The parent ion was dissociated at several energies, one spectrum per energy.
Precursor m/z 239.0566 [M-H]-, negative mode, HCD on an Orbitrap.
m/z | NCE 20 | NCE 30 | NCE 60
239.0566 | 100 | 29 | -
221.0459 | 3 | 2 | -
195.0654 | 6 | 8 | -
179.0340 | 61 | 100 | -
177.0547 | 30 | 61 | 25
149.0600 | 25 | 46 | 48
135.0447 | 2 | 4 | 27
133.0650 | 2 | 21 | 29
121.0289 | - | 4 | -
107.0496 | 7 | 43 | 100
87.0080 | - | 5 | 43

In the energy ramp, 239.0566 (C11H11O6-) starts as the base peak and 107.0496 (C7H7O-) ends as it.
1. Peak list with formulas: 179.0340 C9H7O4-, 177.0547 C10H9O3-, 149.0600 C9H9O2-, 135.0447 C8H7O2-, 133.0650 C9H9O-, 107.0496 C7H7O-, 87.0080 C3H3O3-
2. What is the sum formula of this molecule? C11H12O6
3. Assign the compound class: Phenylpropanoids and polyketides / Phenylpropanoic acids
4. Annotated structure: O=C(O)CC(O)(Cc1ccc(O)cc1)C(=O)O
5. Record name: Eucomic acid
